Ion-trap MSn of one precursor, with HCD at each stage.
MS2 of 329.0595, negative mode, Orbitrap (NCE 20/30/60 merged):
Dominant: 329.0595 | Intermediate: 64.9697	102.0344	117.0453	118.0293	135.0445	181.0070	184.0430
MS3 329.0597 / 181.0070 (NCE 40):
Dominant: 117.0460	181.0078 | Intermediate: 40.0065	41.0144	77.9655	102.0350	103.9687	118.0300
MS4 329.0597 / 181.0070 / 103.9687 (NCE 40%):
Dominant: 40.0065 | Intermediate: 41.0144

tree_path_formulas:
C16H13N2O4S-, minus C9H8O2 gives C7H5N2O2S-
1. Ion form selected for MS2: [M-H]-
2. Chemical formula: C16H14N2O4S
3. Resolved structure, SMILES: N#Cc1ccccc1S(=O)(=O)NCCc1cccc(C(=O)O)c1
